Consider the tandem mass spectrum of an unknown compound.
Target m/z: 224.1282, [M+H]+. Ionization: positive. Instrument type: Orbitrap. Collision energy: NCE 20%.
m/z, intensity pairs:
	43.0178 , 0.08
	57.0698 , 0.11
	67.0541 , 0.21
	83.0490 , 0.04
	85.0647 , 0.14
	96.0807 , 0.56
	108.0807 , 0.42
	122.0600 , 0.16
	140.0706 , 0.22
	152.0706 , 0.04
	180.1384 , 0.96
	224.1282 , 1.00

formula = C12H17NO3
smiles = Cc1cc(C(=O)O)c(C)n1C1CCOCC1
